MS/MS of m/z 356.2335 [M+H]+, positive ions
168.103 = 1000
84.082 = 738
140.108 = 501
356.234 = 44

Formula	C21H29N3O2
Diagnostic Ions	84.082 = tetrahydropyridinium (piperidine type)
Groups	amide, aniline nitrogen, benzene ring, piperidine
Smiles	CCC(=O)N1CCCCC1C(=O)N1CCCN2c3ccccc3CC2C1
Name	1-(2-{1H,2H,3H,4H,5H,11H,11aH-[1,4]diazepino[1,2-a]indole-2-carbonyl}piperidin-1-yl)propan-1-one
Instrument	Bruker timsTOF Pro 2
Collision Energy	20/40/60 eV combined
Ccs	180.1
